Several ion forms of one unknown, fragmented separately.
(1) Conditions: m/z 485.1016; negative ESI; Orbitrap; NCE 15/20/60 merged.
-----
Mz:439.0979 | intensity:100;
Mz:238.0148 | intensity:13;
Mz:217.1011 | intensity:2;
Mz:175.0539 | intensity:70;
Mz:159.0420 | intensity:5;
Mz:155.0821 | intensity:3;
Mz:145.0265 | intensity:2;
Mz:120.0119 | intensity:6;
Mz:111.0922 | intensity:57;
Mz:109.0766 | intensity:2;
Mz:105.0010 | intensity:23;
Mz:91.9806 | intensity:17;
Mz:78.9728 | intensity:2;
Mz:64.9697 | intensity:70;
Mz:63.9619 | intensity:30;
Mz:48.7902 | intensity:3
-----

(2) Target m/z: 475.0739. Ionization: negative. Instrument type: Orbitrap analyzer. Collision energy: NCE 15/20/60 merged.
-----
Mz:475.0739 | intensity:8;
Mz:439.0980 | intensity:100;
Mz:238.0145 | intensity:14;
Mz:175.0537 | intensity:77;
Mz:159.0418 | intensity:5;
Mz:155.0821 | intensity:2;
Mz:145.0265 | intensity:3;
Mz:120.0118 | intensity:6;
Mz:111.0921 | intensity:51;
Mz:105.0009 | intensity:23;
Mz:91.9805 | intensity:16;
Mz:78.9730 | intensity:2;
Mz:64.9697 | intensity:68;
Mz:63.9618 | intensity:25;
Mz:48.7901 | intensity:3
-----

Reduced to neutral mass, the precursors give 440.1034 from 485.1016 as [M+HCOO]-; 440.1045 from 475.0739 as [M+Cl]-.
Formula	C17H23F3N2O4S2
Fragments	from the [M+Cl]- precursor, 439.0980 C17H22F3N2O4S2-; 111.0921 C6H11N2-; 105.0009 C3H5O2S-; 64.9697 HO2S-; 63.9618 O2S-
Smiles	O=S(=O)(Cc1ccc(C(F)(F)F)cc1)NCC1CCN(S(=O)(=O)C2CC2)CC1
